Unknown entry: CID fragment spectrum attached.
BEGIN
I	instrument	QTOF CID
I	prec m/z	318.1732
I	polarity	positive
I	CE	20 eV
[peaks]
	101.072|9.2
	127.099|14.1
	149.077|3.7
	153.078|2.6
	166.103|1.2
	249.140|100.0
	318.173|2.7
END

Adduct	[M+H]+
Formula	C16H20FN5O
Smiles	CC(Cn1cncn1)NC(=O)NCC1(c2cccc(F)c2)CC1
